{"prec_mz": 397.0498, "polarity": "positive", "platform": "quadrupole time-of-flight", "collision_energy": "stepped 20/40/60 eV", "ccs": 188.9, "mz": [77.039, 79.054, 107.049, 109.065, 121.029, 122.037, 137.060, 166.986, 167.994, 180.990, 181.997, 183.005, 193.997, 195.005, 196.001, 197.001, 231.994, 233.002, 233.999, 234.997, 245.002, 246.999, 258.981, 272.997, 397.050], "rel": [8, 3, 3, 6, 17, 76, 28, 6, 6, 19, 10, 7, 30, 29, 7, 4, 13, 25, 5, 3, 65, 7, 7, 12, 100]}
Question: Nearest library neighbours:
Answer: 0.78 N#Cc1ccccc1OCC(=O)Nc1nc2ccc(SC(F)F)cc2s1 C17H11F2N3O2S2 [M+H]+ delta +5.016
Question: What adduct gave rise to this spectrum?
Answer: [M+H]+
Question: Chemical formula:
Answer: C17H14F2N2O3S2
Question: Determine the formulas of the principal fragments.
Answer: 272.997 C10H7F2N2OS2+, 195.005 C8H7N2S2+, 181.997 C7H6N2S2+, 122.037 C7H6O2+, 121.029 C7H5O2+
Question: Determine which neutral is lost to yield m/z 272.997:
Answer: C7H8O2
Question: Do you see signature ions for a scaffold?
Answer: 77.039 = phenyl
Question: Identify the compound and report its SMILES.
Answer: COc1ccccc1OCC(=O)Nc1nc2ccc(SC(F)F)cc2s1
